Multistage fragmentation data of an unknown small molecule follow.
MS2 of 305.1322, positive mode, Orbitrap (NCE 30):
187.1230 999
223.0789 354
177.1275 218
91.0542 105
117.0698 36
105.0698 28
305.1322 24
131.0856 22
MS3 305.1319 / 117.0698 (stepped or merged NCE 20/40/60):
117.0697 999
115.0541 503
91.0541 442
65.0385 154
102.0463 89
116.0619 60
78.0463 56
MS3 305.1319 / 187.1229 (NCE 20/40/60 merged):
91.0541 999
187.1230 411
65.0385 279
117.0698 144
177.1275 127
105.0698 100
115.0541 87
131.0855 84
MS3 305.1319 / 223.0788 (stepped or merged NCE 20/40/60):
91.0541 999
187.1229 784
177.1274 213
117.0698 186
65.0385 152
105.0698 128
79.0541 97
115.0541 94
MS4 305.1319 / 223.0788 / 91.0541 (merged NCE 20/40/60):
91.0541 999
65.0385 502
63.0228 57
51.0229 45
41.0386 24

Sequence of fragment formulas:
C16H21N2O2S+, minus C7H12N2O2S gives C9H9+
C16H21N2O2S+, minus C4H6N2 gives C12H15O2S+, minus C5H8O2S gives C7H7+
1. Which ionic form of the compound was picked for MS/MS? [M+H]+
2. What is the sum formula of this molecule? C16H20N2O2S
3. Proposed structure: Cc1ccn(S(=O)(=O)c2ccc(C3CCCCC3)cc2)n1
